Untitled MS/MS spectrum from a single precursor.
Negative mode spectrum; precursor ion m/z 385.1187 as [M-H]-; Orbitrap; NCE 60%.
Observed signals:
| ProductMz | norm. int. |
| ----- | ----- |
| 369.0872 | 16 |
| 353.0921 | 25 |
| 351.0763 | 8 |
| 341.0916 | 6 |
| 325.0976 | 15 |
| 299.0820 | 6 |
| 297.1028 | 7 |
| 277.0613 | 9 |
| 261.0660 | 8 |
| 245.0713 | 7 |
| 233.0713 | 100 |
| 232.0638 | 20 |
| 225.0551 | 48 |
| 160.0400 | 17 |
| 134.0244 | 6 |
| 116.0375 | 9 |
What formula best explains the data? C23H18N2O4
Substructures: phenol; methoxy; benzene ring; pyrimidine
Canonical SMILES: Oc1ccc(C=Cc2nc3ccccc3c(=O)n2-c2ccccc2OC)cc1O
Identity: (E)-2-(3,4-Dihydroxystyryl)-3-(2-methoxyphenyl)quinazolin-4(3H)-one
